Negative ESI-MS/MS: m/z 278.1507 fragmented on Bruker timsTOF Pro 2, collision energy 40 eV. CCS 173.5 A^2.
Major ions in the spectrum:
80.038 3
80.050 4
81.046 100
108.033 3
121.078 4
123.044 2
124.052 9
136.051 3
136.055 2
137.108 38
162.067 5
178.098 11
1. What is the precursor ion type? [M-H]-
2. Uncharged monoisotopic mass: 279.1583
3. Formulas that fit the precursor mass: C14H21N3O3 (-1.1 ppm), C14H24ClF2N (+5.2 ppm), C11H22FN3O4 (-5.2 ppm), C13H26ClNO3 (-7.7 ppm), C10H17N9O (+8.5 ppm); 10 CHNOPSFCl formulas within 10 ppm
4. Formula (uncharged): C14H21N3O3
5. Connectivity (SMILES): Cc1c(C(=O)N2CCC(C(=O)O)C2)cnn1C(C)(C)C
